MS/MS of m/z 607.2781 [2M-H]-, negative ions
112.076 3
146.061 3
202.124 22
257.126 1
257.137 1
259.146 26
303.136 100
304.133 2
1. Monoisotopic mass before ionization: 304.1423
2. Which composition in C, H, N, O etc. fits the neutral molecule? C16H20N2O4
3. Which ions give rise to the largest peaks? 303.136 C16H19N2O4-; 259.146 C15H19N2O2-; 202.124 C13H16NO-
4. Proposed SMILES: O=C(O)CNC(=O)c1ccc(CNC(=O)C2CCCC2)cc1
5. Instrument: Bruker timsTOF Pro 2
6. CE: stepped 20/40/60 eV
7. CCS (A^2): 247.1
